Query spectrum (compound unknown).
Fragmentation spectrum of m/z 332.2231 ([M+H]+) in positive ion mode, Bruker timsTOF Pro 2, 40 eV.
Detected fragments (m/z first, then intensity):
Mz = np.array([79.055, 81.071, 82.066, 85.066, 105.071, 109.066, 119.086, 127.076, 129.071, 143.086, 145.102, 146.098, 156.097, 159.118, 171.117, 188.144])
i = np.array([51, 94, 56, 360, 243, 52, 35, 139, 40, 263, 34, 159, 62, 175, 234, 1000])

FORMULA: C20H29NO3
SMILES: Cc1ccc(CC2(O)CCN(C(=O)CC3CCCCO3)CC2)cc1
NAME: 1-{4-hydroxy-4-[(4-methylphenyl)methyl]piperidin-1-yl}-2-(oxan-2-yl)ethan-1-one
